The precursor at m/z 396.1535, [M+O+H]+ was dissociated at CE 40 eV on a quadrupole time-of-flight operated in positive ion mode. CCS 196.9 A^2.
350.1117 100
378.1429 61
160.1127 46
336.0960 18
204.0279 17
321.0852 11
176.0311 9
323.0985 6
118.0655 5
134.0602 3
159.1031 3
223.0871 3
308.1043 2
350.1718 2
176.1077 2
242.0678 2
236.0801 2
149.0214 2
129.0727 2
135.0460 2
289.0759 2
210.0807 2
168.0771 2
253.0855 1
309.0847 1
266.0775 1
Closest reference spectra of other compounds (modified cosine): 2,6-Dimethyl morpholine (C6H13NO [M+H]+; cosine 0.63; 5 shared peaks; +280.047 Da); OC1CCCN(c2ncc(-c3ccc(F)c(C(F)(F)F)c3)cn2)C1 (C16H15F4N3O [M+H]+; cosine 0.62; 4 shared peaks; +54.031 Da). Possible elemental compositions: C19H20F3N3O2 (+1.4 ppm), C12H25F4N5S2 (+6.7 ppm), C19H26ClN3OS (+7.4 ppm), C11H22FN9O3S (-9.8 ppm); 93 CHNOPSFCl formulas within 10 ppm. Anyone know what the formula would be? C19H20F3N3O2. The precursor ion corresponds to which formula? C19H21F3N3O3+. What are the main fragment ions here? 378.1429 C19H19F3N3O2+, 350.1117 C17H15F3N3O2+, 336.0960 C16H13F3N3O2+, 321.0852 C16H12F3N2O2+, 204.0279 C8H5F3NO2+. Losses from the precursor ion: H2O (water) to 378.1429. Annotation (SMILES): CCCN1Cc2cccc(NC(=O)c3ccnc(OCC(F)(F)F)c3)c2C1.
